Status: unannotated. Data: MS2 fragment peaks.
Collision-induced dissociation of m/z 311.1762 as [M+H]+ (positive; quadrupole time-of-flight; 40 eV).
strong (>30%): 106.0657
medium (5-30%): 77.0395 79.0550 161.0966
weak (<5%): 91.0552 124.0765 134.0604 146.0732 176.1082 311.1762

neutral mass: 310.1681
precursor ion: C19H23N2O2+
fragments: 161.0966 C11H13O+, 106.0657 C7H8N+, 79.0550 C6H7+, 77.0395 C6H5+
diagnostic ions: 77.0395 = phenyl
formula: C19H22N2O2
rdbe: 10
groups: amide; methoxy; benzene ring; pyridine
smiles: CCc1cccc(C(=O)N2CCc3ccc(OC)cc3CC2)n1
name: 3-(6-ethylpyridine-2-carbonyl)-7-methoxy-2,3,4,5-tetrahydro-1H-3-benzazepine
